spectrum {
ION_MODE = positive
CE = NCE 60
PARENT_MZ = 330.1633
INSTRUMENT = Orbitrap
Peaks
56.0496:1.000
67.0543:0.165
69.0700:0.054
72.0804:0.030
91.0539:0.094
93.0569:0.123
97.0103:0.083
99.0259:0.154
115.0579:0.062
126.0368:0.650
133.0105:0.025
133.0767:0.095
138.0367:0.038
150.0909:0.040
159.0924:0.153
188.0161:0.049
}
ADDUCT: [M+H]+
FORMULA: C18H23N3OS
SMILES: Cc1nc2ccccc2n1C1CN(C(=O)CSC2CCCC2)C1
